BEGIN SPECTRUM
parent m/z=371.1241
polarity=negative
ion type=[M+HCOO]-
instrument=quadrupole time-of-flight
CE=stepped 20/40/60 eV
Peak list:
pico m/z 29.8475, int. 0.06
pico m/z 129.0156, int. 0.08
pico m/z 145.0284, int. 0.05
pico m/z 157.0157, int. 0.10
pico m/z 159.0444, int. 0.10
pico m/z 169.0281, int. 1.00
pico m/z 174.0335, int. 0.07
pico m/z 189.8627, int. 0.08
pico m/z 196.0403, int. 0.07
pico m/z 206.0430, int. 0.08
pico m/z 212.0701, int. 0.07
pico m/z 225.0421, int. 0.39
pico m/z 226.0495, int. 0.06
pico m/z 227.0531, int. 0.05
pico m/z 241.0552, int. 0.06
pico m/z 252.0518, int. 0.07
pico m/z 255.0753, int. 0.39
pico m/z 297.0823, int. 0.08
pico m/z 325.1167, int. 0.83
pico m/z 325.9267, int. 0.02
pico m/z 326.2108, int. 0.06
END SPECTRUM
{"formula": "C16H17F3N2O2", "fragments": "325.1167 C16H16F3N2O2-, 255.0753 C12H10F3N2O-, 226.0495 C11H7F3NO-, 169.0281 C9H4F3-", "smiles": "CC1(O)CCN(C(=O)NCC#Cc2cccc(C(F)(F)F)c2)C1"}
